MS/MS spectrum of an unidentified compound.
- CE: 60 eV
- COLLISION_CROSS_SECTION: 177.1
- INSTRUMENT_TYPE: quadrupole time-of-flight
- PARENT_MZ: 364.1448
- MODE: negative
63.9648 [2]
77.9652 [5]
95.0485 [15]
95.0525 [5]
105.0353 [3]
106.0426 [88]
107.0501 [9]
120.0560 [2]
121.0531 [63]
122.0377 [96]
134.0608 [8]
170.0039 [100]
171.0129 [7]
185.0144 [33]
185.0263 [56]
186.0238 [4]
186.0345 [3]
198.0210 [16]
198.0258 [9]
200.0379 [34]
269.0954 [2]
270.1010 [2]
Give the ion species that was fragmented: [M-H]-. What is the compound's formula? C16H23N5O3S. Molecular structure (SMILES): S(=O)(=O)(c1ccc(OC)c(C)c1)N1CCN(Cc2n[nH]c(C)n2)CC1.
